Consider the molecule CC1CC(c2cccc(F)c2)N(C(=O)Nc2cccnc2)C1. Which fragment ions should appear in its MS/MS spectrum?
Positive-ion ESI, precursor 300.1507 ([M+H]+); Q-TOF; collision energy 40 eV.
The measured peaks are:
<x>109.045 121.040 123.061 135.061 163.092</x>
<abundance>4 100 2 8 13</abundance>
